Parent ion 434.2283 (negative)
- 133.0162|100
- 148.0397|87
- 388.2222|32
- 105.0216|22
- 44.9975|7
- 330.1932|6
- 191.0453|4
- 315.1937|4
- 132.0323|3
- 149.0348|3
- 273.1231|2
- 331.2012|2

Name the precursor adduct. [M+HCOO]-. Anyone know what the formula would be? C21H31N3O4. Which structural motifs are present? amide, methoxy, benzene ring. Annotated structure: COc1cc(C=NNC(=O)C2CCC(C(C)(C)C)CC2)ccc1OCC(N)=O. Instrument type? Orbitrap ID-X, MSn scans merged into one pseudo-MS2. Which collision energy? NCE 15/20/40/60 merged.
